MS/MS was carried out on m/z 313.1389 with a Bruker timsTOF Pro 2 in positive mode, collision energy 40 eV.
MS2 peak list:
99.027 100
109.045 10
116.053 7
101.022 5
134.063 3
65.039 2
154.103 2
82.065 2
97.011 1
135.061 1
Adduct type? [M+H]+. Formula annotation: C15H21FN2O2S. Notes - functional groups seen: alcohol; urea; thioether; benzene ring; aryl fluoride. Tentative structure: O=C(NCCCc1cccc(F)c1)NCC1(O)CCSC1.
